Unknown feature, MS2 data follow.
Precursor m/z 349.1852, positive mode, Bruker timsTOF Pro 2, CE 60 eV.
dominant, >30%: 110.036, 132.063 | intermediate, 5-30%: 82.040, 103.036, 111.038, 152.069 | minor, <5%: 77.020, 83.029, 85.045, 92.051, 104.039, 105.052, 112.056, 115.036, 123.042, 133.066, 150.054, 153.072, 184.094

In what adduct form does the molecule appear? [M+H]+. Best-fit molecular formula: C15H23F3N4O2. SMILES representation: COC1(C(F)(F)F)CCN(C(=O)Nc2cnn(C(C)(C)C)c2)CC1. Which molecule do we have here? N-(1-tert-butyl-1H-pyrazol-4-yl)-4-methoxy-4-(trifluoromethyl)piperidine-1-carboxamide.
